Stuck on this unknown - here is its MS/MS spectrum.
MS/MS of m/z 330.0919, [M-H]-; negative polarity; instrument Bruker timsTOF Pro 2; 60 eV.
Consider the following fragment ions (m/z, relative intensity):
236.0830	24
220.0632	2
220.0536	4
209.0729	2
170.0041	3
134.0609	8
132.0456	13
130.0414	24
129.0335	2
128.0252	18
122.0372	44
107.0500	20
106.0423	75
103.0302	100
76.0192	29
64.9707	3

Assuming [M-H]-, what neutral mass results? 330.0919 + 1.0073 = 331.0992 Da.
66 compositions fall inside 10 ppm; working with C16H17N3O3S (+0.3 ppm; RDBE 10).
What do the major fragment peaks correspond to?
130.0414 C7H4N3-, loss of C9H12O3S
107.0500 C7H7O-, loss of C9H9N3O2S
103.0302 C6H3N2-, loss of C10H13NO3S
76.0192 C5H2N-, loss of C11H14N2O3S
Likely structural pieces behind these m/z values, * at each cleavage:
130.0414 *NCc1cncc(C#N)c1
107.0500 *Oc1ccc(*)cc1C
103.0302 *c1cncc(C#N)c1
76.0192 *c1cncc(*)c1
Candidate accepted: c1(C)cc(S(=O)(=O)NCc2cncc(C#N)c2)ccc1OCC, C16H17N3O3S.
